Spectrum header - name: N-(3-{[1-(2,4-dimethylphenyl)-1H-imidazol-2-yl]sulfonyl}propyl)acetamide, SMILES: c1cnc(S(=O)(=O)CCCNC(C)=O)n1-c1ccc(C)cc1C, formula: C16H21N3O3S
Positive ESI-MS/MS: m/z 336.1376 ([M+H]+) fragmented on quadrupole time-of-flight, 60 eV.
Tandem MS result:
tall [> 30 %]:
131.074 132.081 173.108
medium [5–30 %]:
77.040 79.055 100.076 103.055 105.071 117.057 130.066 144.082 146.097 156.069 158.085 171.092 187.087
Ion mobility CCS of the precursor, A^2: 174.7
